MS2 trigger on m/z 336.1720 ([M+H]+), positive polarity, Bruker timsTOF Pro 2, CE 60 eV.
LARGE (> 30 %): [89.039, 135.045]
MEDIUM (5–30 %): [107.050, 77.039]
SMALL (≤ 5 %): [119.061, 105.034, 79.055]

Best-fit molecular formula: C20H21N3O2. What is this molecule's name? {3-[3-(1H-1,3-benzodiazol-1-yl)piperidine-1-carbonyl]phenyl}methanol. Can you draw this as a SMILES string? O=C(c1cccc(CO)c1)N1CCCC(n2cnc3ccccc32)C1.
